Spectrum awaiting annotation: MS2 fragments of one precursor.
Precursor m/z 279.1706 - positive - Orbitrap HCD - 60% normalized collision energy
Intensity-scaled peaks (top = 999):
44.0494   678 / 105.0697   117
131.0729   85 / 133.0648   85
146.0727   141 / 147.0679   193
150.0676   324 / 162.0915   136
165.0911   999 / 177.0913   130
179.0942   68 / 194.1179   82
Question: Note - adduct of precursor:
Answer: [M+H]+
Question: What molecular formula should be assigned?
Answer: C15H22N2O3
Question: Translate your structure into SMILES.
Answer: c1c2c(cc(OC)c1OC)CN(C(=O)CCNC)CC2
